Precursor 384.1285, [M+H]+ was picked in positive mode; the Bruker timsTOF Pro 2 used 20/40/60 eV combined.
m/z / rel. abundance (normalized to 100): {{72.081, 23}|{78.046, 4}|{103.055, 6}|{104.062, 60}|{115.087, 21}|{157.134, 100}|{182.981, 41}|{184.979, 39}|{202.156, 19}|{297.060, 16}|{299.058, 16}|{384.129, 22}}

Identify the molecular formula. C17H26BrN3O2
Can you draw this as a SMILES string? C(C)(C)NC(=O)CN(CC)CC(=O)NC(C)c1ccc(Br)cc1
Best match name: N-[1-(4-bromophenyl)ethyl]-2-[ethyl({[(propan-2-yl)carbamoyl]methyl})amino]acetamide
